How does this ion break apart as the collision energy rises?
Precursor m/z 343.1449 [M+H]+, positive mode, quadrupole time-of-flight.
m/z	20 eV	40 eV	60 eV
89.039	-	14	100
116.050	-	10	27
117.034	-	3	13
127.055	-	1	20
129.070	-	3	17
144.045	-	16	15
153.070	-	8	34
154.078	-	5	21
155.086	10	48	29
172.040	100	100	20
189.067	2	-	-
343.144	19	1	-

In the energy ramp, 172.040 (C10H6NO2+) starts as the base peak and 89.039 (C7H5+) ends as it.
Question: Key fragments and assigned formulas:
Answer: 172.040 C10H6NO2+, 155.086 C12H11+, 154.078 C12H10+, 153.070 C12H9+, 144.045 C9H6NO+, 129.070 C10H9+, 127.055 C10H7+, 117.034 C8H5O+
Question: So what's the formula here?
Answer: C22H18N2O2
Question: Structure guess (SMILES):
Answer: c1cc(-c2cnco2)ccc1C(=O)NCCc1cccc2ccccc12
Question: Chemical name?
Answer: N-[2-(naphthalen-1-yl)ethyl]-4-(1,3-oxazol-5-yl)benzamide
